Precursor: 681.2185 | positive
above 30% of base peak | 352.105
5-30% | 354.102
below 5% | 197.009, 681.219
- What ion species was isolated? [2M+Na]+
- So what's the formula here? C14H20ClN3O4
- Instrument: Bruker timsTOF Pro 2
- CE: 20/40/60 eV combined
- CCS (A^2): 251.8
